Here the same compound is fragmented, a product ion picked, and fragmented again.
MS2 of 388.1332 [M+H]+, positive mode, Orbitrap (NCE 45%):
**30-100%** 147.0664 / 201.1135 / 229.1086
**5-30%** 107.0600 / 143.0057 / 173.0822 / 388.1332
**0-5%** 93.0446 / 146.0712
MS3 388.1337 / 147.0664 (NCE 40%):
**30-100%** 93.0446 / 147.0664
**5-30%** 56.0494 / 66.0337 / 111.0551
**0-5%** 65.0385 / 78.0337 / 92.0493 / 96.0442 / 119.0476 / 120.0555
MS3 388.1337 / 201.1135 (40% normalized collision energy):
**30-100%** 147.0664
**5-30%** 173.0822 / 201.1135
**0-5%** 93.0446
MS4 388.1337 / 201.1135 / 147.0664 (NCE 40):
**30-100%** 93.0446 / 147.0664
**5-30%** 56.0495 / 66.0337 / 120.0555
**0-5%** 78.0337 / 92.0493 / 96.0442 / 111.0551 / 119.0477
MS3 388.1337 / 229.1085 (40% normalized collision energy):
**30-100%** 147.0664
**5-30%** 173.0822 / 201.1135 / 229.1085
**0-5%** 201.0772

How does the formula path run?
C19H20ClFN5O+, minus C12H13ClFNO gives C7H7N4+
C19H20ClFN5O+, minus C8H7ClFNO gives C11H13N4+, minus C4H6 gives C7H7N4+
C19H20ClFN5O+, minus C7H7ClFN gives C12H13N4O+
Which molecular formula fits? C19H19ClFN5O. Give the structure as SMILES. O=C(NCc1ccc(F)c(Cl)c1)C1CCN(c2nnc3ccccn23)CC1. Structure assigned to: N-[(3-CHLORO-4-FLUOROPHENYL)METHYL]-1-{[1,2,4]TRIAZOLO[4,3-A]PYRIDIN-3-YL}PIPERIDINE-4-CARBOXAMIDE.
